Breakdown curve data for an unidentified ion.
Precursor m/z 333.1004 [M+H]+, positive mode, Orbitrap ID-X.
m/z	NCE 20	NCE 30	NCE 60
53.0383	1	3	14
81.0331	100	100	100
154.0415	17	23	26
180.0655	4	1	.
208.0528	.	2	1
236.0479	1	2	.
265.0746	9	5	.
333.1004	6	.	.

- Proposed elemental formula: C17H17ClN2O3
- Canonical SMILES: Cc1ccc(N2CC(C(=O)NCc3ccco3)CC2=O)cc1Cl
